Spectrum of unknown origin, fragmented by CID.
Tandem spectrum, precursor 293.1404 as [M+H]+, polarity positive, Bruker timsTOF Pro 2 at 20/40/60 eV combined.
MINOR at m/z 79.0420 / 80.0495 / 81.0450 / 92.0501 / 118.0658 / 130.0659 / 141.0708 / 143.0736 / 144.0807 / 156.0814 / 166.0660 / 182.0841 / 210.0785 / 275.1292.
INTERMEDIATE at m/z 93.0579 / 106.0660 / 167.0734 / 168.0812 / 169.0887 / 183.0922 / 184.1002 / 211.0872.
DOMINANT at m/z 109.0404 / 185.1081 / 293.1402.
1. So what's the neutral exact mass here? 292.1324
2. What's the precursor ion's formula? C17H17N4O+
3. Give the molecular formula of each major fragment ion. 211.0872 C13H11N2O+; 185.1081 C12H13N2+; 184.1002 C12H12N2+; 169.0887 C12H11N+; 168.0812 C12H10N+; 167.0734 C12H9N+; 109.0404 C5H5N2O+; 93.0579 C6H7N+
4. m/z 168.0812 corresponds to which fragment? C12H10N+
5. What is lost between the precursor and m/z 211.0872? C4H6N2
6. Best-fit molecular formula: C17H16N4O
7. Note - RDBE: 12
8. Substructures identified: amide; benzene ring; pyridine; pyrazole
9. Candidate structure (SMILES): Cc1c[nH]nc1C(=O)Nc1ccc(Cc2ccncc2)cc1
